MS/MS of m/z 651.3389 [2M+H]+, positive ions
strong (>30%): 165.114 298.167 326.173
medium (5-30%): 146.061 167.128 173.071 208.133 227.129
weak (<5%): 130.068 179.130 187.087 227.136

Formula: C16H19N7O
Precursor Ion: C32H39N14O2+
Fragments: 326.173 C16H20N7O+, 179.130 C9H15N4+, 167.128 C8H15N4+, 165.114 C8H13N4+
Groups: amide; benzene ring
Smiles: C1Cn2c(nnc2C(C)C)CN1C(=O)Cn1nnc2ccccc21
Instrument: Bruker timsTOF Pro 2
Collision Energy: 60 eV
Ccs: 232.0
